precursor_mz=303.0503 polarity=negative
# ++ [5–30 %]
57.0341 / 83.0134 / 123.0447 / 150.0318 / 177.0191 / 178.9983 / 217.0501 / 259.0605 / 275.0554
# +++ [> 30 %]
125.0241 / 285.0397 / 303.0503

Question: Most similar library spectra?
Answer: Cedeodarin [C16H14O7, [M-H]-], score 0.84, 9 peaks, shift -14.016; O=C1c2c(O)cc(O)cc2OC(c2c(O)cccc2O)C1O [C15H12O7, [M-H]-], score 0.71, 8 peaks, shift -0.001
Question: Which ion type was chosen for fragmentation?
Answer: [M-H]-
Question: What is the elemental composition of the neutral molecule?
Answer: C15H12O7
Question: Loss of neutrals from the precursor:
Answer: H2O (water) to 285.0397, CO (carbon monoxide) to 275.0554
Question: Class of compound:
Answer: Flavonoids / Flavans
Question: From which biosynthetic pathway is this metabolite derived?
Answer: Shikimates and Phenylpropanoids; Flavonoids; Dihydroflavonols
Question: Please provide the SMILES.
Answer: O=C1c2c(O)cc(O)cc2OC(c2ccc(O)c(O)c2)C1O
Question: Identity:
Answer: Taxifolin
Question: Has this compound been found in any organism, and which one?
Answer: Silybum marianum, Pinus sylvestris, Acacia mearnsii and 126 more
Question: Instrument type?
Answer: Orbitrap ID-X
Question: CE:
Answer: merged NCE 15/20/30/60
